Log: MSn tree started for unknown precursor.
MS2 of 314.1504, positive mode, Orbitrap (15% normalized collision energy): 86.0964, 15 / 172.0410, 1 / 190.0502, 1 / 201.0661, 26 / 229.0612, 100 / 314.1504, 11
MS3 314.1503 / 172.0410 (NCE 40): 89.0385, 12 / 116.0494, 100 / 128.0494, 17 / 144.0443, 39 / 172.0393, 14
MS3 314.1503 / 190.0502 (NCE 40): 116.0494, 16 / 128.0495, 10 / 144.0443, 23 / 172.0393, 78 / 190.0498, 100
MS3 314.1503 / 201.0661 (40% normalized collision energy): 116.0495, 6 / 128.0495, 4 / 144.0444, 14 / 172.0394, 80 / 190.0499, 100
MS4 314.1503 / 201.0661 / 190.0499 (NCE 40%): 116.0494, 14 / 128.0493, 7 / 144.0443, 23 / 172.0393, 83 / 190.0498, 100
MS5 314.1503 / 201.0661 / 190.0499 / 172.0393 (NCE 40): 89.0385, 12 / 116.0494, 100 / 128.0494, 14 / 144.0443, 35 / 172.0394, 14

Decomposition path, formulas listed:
C17H20N3O3+, minus C6H11NO gives C11H9N2O2+
State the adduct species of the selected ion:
[M+H]+
Elemental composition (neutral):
C17H19N3O3
Connectivity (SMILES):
CC1CCN(C(=O)CNC(=O)c2c[nH]c3ccccc3c2=O)C1
